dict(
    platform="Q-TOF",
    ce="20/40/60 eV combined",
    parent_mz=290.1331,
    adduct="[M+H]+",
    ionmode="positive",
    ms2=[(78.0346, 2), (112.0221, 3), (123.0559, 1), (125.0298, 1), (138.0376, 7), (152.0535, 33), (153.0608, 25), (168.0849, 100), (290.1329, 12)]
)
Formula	C15H19N3OS
Smiles	CC(NC(=O)c1ccccn1)c1nc(C(C)(C)C)cs1
